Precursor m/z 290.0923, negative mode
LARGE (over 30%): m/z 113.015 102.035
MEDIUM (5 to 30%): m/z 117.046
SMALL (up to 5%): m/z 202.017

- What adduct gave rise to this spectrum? [M-H]-
- Neutral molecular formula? C15H12F3N3
- Which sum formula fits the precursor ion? C15H11F3N3-
- RDB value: 10
- Inferred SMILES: c1cc(C(C)Nc2ccc(C(F)(F)F)cn2)ccc1C#N
- MS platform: Bruker timsTOF Pro 2
- Which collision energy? 60 eV
- Collision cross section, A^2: 176.9
